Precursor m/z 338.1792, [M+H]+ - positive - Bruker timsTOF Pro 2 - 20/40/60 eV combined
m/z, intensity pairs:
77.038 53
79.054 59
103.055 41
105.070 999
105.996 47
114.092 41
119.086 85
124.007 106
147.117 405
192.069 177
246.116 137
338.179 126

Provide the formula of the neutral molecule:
C18H27NO3S
Identified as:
2-(cyclopentanesulfonyl)-N-[2-methyl-2-(4-methylphenyl)propyl]acetamide
Write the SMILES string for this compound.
Cc1ccc(C(C)(C)CNC(=O)CS(=O)(=O)C2CCCC2)cc1
